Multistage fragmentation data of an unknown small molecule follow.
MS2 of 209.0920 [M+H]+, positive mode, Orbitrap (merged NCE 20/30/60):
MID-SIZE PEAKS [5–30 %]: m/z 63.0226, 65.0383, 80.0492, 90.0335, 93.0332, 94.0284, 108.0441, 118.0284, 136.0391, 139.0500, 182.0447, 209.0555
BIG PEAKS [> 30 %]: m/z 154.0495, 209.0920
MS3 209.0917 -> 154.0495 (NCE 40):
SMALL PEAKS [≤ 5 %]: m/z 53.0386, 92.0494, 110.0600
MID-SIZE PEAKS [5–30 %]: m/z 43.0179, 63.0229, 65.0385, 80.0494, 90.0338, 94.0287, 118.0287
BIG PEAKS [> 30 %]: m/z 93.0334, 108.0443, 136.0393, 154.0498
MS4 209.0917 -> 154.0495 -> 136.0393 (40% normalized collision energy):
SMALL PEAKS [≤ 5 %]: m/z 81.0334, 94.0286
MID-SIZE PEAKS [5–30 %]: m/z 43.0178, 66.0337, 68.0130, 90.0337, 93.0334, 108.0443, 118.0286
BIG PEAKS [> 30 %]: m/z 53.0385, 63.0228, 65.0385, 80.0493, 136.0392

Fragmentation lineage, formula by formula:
C10H13N2O3+ -(C3H5N)-> C7H8NO3+ -(H2O)-> C7H6NO2+
Formula	C10H12N2O3
Smiles	O=C(O)c1ccc(C(=O)N(C)C)nc1C
